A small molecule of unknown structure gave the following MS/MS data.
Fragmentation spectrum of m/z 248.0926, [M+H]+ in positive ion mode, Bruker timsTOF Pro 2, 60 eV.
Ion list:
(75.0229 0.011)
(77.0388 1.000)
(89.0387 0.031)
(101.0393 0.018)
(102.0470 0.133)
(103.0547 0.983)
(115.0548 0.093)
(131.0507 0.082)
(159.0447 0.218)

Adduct [M+H]+ -> M = 248.0926 - 1.0073 = 247.0853 Da
My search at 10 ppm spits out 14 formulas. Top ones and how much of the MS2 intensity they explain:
C14H9N5 -1.9 ppm, 88%
C13H13NO4 +3.5 ppm, 97%
C7H14N5O3P +7.7 ppm, 97%
C13H14ClN3 -9.3 ppm, 91%
Tie-break: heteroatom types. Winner C13H13NO4 (+3.5 ppm, RDBE 8); runner-up C7H14N5O3P needs more element kinds.
Reading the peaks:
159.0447 C10H7O2+, loss of C3H7NO2
131.0507 C9H7O+, loss of C4H7NO3
115.0548 C9H7+, loss of C4H7NO4
103.0547 C8H7+, loss of C5H7NO4
102.0470 C8H6+, loss of C5H8NO4
89.0387 C7H5+, loss of C6H9NO4
77.0388 C6H5+, loss of C7H9NO4; phenyl
Confirmed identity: 2-[(3-methyl-1-benzofuran-2-yl)formamido]propanoic acid, C13H13NO4, Cc1c(C(=O)NC(C)C(=O)O)oc2ccccc12
